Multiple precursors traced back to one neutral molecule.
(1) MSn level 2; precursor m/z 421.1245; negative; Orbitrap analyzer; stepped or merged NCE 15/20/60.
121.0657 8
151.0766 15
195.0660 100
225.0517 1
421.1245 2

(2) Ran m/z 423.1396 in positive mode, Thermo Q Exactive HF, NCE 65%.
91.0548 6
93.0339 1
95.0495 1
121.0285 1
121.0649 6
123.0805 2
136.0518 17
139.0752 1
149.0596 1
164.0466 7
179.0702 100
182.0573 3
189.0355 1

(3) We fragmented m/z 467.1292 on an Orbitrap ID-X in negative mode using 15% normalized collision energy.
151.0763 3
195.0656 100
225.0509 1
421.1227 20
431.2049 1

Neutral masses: 422.1318 from 421.1245 as [M-H]-; 422.1323 from 423.1396 as [M+H]+; 422.1310 from 467.1292 as [M+HCOO]-.
formula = C19H22N2O9
fragments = from the [M+H]+ precursor, 179.0702 C10H11O3+, 164.0466 C9H8O3+, 136.0518 C8H8O2+, 121.0649 C8H9O+, 91.0548 C7H7+
class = Pyrimidine nucleosides
np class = Carbohydrates; Nucleosides
name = kipukasin E
smiles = C1(O)C(CO)OC(n2ccc(=O)[nH]c2=O)C1OC(=O)c1c(C)cc(OC)cc1OC
